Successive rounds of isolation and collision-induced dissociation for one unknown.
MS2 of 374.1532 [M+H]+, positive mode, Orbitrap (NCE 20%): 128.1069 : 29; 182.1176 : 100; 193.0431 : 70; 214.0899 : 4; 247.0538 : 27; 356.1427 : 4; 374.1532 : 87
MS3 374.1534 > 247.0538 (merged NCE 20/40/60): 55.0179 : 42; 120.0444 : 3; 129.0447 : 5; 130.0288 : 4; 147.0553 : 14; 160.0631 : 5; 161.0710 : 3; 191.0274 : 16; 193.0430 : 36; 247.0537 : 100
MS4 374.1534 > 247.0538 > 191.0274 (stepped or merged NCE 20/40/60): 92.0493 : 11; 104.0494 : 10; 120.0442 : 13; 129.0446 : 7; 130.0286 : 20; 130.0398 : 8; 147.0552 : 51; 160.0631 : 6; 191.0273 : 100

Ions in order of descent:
C19H24N3O3S+ -(C7H13NO)-> C12H11N2O2S+ -(C3H4O)-> C9H7N2OS+
Formula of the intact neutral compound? C19H23N3O3S. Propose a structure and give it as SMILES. O=C(CCSCc1nc(=O)c2ccccc2[nH]1)N1C2CCC1CC(O)C2.
